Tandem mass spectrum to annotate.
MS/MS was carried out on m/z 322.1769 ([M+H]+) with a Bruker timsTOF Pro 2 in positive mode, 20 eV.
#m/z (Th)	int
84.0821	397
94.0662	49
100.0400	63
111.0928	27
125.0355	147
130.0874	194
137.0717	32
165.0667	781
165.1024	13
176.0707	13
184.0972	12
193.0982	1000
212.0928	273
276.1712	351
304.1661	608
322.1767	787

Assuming [M+H]+, subtracting the adduct gives 322.1769 - 1.0073 = 321.1696 Da for the neutral.
With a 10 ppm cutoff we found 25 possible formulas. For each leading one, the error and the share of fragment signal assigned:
C9H23N9O2S +0.3 ppm, 80%
C16H23N3O4 +2.4 ppm, 100%
C14H28NO5P -2.8 ppm, 88%
C9H20FN9O3 +7.2 ppm, 80%
C15H26F2NO2P +8.4 ppm, 87%
Alternative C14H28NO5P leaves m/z 111.0928 unexplained; C16H23N3O4 annotates it as C6H11N2+.
Scoring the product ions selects C16H23N3O4 (mass error +2.4 ppm, RDBE 7).
Assigned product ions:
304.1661 C16H22N3O3+, loss of water (H2O)
276.1712 C15H22N3O2+, loss of formic acid (or H2O + CO) (CH2O2)
193.0982 C10H13N2O2+, loss of C6H11NO2
165.0667 C8H9N2O2+, loss of C8H15NO2
130.0874 C6H12NO2+, loss of C10H12N2O2
125.0355 C5H5N2O2+, loss of C11H19NO2
84.0821 C5H10N+, loss of C11H14N2O4; tetrahydropyridinium (piperidine type)
Annotation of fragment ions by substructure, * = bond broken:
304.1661 *C(=O)C1CCCCN1C(=O)CCc1nc(C2CCCC2)no1
276.1712 *C1CCCCN1C(=O)CCc1nc(C2CCCC2)no1
193.0982 *C(=O)CCc1nc(C2CCCC2)no1
130.0874 *N1CCCCC1C(=O)O
Everything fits (2R)-1-[3-(3-cyclopentyl-1,2,4-oxadiazol-5-yl)propanoyl]piperidine-2-carboxylic acid, C16H23N3O4, SMILES O=C(O)C1CCCCN1C(=O)CCc1nc(C2CCCC2)no1.
